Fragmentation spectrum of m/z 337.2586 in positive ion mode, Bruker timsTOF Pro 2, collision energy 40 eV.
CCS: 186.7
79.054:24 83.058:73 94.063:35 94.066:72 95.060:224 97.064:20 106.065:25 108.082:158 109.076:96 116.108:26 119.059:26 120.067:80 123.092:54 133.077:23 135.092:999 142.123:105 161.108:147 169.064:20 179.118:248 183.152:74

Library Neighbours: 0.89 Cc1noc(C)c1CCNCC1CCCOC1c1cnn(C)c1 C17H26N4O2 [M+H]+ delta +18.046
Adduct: [M+H]+
Neutral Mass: 336.2525
Formula: C18H32N4O2
Precursor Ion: C18H33N4O2+
Fragments: 179.118 C10H15N2O+; 135.092 C8H11N2+; 95.060 C5H7N2+
Groups: secondary amine, tertiary amine, morpholine, pyrazole
Smiles: Cn1cc(C2OCCCC2CNCCN2CCOC(C)(C)C2)cn1
Name: [2-(2,2-dimethylmorpholin-4-yl)ethyl]({[(2R,3S)-2-(1-methyl-1H-pyrazol-4-yl)oxan-3-yl]methyl})amine
